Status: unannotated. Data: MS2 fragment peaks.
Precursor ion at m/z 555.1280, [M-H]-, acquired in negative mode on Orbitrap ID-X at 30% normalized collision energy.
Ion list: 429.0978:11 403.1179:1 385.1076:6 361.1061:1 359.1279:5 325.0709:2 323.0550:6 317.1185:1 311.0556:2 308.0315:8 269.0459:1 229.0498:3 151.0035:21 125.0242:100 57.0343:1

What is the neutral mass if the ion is [M-H]-? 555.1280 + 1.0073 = 556.1353 Da.
Mass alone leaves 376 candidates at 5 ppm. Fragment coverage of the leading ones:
C30H27F3O3S2 -0.2 ppm, 100%
C24H21FN6O9 -0.2 ppm, 100%
C31H24O10 -3.0 ppm, 99%
Tied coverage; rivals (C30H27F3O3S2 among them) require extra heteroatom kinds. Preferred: C31H24O10, -3.0 ppm, RDBE 20.
Taking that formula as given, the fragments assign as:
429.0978 C25H17O7-, loss of C6H6O3
385.1076 C24H17O5-, loss of C7H6O5
308.0315 C17H8O6-, loss of C14H15O4
151.0035 C7H3O4-, loss of C24H20O6
125.0242 C6H5O3-, loss of C25H18O7
Natural-product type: Shikimates and Phenylpropanoids / Flavonoids
Structure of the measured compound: Sikokianin C, C31H24O10, COc1ccc(C2Oc3cc(O)cc(O)c3C(=O)C2C2C(=O)c3c(O)cc(O)cc3OC2c2ccc(O)cc2)cc1.
